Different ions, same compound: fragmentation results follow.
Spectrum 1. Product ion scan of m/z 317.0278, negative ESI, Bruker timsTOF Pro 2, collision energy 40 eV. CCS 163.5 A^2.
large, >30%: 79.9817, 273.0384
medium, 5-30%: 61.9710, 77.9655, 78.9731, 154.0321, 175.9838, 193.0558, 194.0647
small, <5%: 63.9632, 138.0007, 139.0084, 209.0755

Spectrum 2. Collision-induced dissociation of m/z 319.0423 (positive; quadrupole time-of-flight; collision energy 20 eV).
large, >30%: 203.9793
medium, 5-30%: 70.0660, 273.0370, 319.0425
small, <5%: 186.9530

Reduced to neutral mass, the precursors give 318.0351 from 317.0278 as [M-H]-, 318.0350 from 319.0423 as [M+H]+.
1. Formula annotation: C11H14N2O5S2
2. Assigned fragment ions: from the [M+H]+ precursor, 273.0370 C10H13N2O3S2+; 203.9793 C6H6NO3S2+; 70.0660 C4H8N+
3. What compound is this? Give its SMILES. Cc1sc(C(=O)N2CCCC2C(=O)O)cc1S(N)(=O)=O
4. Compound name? 1-(5-methyl-4-sulfamoylthiophene-2-carbonyl)pyrrolidine-2-carboxylic acid
